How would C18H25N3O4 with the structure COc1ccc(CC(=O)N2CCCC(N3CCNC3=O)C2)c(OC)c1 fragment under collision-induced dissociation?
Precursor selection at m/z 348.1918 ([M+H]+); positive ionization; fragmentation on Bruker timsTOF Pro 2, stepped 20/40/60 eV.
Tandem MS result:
strong (>30%): 84.081 121.065 151.076 170.129 348.192
medium (5-30%): 77.039 91.054 172.040
weak (<5%): 120.081 153.103
CCS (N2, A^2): 179.3
